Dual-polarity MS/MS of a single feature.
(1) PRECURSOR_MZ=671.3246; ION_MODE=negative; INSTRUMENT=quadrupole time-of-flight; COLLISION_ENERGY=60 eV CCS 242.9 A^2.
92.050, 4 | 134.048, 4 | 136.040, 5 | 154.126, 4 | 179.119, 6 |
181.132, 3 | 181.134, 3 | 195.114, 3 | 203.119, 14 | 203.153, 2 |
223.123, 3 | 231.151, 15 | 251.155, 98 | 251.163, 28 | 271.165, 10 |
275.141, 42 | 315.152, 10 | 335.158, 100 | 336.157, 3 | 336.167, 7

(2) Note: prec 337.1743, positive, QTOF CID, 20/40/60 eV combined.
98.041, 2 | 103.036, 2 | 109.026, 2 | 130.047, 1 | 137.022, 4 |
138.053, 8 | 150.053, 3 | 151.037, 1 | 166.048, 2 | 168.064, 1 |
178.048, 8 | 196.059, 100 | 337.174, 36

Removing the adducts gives 336.1659 from 671.3246 as [2M-H]-; 336.1670 from 337.1743 as [M+H]+.
What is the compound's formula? C15H23F3N2O3. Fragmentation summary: from the [2M-H]- precursor, 335.158 C15H22F3N2O3-, 315.152 C15H21F2N2O3-, 275.141 C15H19N2O3-, 231.151 C14H19N2O-, 203.119 C12H15N2O-. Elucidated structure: OC(=O)C1CN(CC(=O)NCC2CCCCC2)CC1C(F)(F)F. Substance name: (3S,4S)-1-{[(cyclohexylmethyl)carbamoyl]methyl}-4-(trifluoromethyl)pyrrolidine-3-carboxylic acid.
